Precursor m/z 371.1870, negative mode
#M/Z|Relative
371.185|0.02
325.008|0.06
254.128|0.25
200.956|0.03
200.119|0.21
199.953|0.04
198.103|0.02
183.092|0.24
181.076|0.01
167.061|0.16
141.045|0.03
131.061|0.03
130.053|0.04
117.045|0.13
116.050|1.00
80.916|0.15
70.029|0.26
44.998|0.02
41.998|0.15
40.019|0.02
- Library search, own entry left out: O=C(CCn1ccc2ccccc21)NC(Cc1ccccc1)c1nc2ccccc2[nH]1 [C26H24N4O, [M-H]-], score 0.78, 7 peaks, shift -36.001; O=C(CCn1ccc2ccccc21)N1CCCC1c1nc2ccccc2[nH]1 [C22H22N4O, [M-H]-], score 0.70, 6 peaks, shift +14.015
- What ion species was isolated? [M-H]-
- Neutral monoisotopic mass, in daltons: 372.1950
- Formulas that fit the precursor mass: C15H25F5N4O (-1.5 ppm), C23H24N4O (-2.0 ppm), C12H26F2N6O5 (+2.7 ppm), C16H29N4O4P (+4.4 ppm); 29 CHNOPSFCl formulas within 5 ppm
- Predicted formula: C23H24N4O
- Interpreted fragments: 254.128 C15H16N3O-; 116.050 C8H6N-; 70.029 C3H4NO-
- Structure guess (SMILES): O=C(CCn1ccc2ccccc21)N1CCCCC1c1nc2ccccc2[nH]1
- Which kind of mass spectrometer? Orbitrap ID-X, MSn scans merged into one pseudo-MS2
- CE: merged NCE 20/30/40/60
